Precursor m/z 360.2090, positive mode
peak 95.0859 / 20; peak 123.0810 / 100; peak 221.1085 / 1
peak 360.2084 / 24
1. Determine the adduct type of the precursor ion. [M+H]+
2. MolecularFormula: C20H26FN3O2
3. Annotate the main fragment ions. 123.0810 C8H11O+; 95.0859 C7H11+
4. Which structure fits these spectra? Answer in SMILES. CC1CC(NC(=O)C23CCCCC2C3)CCN1C(=O)c1ccncc1F
5. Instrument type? Bruker timsTOF Pro 2
6. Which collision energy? 20 eV
7. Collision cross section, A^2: 186.6
